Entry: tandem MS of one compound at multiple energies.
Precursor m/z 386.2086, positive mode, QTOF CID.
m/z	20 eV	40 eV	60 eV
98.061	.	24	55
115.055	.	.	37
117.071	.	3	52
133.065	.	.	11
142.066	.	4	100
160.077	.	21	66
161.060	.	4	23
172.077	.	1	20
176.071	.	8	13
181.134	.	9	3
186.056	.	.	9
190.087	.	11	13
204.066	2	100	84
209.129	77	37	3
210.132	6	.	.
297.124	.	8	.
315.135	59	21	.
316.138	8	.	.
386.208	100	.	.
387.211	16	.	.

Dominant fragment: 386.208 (C21H28N3O4+) at low energy, 142.066 (C10H8N+) at high energy.
- What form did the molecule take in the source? [M+H]+
- Annotate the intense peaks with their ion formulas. 315.135 C17H19N2O4+; 209.129 C11H17N2O2+; 204.066 C11H10NO3+; 190.087 C11H12NO2+; 176.071 C10H10NO2+; 172.077 C11H10NO+; 161.060 C10H9O2+; 160.077 C10H10NO+
- Formula: C21H27N3O4
- Report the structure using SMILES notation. OC(=O)c1cccc2c1CN(C(=O)C1CCCN(C(=O)N3CCCC3)C1)CC2
